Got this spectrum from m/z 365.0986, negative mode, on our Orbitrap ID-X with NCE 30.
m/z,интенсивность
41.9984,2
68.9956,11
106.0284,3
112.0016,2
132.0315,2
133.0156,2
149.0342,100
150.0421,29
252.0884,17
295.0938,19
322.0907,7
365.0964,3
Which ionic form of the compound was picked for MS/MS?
[M-H]-
Elemental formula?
C15H13F3N6O2
Formula, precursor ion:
C15H12F3N6O2-
Fragment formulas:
295.0938 C14H11N6O2-, 150.0421 C5H4N5O-, 149.0342 C5H3N5O-
functional_groups:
amide; benzene ring; imidazole; pyrimidine; trifluoromethyl
Predicted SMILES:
Nc1nc(OCc2ccc(CNC(=O)C(F)(F)F)cc2)c2[nH]cnc2n1
